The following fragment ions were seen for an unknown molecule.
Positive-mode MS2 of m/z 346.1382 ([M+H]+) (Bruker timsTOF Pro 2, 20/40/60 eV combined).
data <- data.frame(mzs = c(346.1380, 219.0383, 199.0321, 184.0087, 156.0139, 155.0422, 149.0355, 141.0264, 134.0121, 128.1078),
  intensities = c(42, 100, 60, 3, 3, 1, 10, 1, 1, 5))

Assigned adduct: [M+H]+. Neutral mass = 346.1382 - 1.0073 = 345.1309 Da.
Taking C15H18F3N3O3 from the 67 candidates at 10 ppm (+2.6 ppm error, RDBE 7).
Fragment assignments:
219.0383 C8H6F3N2O2+, loss of C7H13NO
128.1078 C7H14NO+, loss of C8H5F3N2O2
The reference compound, COc1cc(C(F)(F)F)ncc1NC(=O)N1CCOCC1C1CC1, has the formula C15H18F3N3O3.
